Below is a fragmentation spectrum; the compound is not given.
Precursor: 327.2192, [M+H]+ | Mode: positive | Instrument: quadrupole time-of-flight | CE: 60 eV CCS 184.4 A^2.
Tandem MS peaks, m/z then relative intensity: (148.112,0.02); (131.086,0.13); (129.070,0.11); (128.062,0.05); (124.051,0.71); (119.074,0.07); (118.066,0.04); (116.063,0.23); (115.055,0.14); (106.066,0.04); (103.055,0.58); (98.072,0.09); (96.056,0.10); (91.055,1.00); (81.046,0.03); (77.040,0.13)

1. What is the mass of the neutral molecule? 326.2107
2. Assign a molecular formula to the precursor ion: C19H27N4O+
3. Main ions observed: 131.086 C10H11+; 129.070 C10H9+; 124.051 C5H6N3O+; 116.063 C9H8+; 115.055 C9H7+; 103.055 C8H7+; 91.055 C7H7+; 77.040 C6H5+
4. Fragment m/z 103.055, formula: C8H7+
5. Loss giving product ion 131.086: C9H16N4O
6. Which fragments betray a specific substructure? 77.040 = phenyl
7. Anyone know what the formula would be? C19H26N4O
8. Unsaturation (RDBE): 9
9. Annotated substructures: urea, benzene ring, pyrazole
10. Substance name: 1-(1-tert-butyl-3-methyl-1H-pyrazol-5-yl)-3-[(1-phenylcyclopropyl)methyl]urea
11. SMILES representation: c1(C2(CNC(=O)Nc3cc(C)nn3C(C)(C)C)CC2)ccccc1
